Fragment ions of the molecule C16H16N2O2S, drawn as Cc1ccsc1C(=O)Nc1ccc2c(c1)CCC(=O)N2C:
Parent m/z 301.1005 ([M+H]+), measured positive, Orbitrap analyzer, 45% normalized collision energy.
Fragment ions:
|mz|Rel. Int.|assignment|
|:---|:---|:---|
|99.0263|8|C5H7S+|
|125.0055|100|C6H5OS+|
|136.0759|2||
|161.0710|3|C9H9N2O+|
|175.0867|15|C10H11N2O+|
|178.0864|3||
|203.0816|10|C11H11N2O2+|
|259.0901|5|C14H15N2OS+|
|301.1007|32|C16H17N2O2S+|
